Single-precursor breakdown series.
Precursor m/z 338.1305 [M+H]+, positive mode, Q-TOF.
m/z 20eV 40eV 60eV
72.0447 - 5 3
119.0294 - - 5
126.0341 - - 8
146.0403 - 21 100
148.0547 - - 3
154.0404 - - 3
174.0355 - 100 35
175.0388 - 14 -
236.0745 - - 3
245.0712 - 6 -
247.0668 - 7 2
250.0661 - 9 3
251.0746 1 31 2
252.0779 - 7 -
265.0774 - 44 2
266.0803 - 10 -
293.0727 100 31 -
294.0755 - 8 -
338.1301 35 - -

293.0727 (C17H10FN2O2+) is most intense at low collision energy but is overtaken by 146.0403 (C9H5FN+) at high collision energy.
1. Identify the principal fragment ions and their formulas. 293.0727 C17H10FN2O2+; 265.0774 C16H10FN2O+; 174.0355 C10H5FNO+; 146.0403 C9H5FN+
2. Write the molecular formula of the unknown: C19H16FN3O2
3. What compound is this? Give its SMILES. CN(C)C(=O)c1cccc(NC(=O)c2cnc3ccc(F)cc3c2)c1
4. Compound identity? N-[3-(dimethylcarbamoyl)phenyl]-6-fluoroquinoline-3-carboxamide
